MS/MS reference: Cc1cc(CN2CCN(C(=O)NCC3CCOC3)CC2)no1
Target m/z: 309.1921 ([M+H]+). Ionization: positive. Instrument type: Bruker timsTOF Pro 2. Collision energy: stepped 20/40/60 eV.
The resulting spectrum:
M/Z          int
=========================
182.1305     100
125.0718     43
109.0760     22
181.0392     4
204.1111     4
CCS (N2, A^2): 191.7
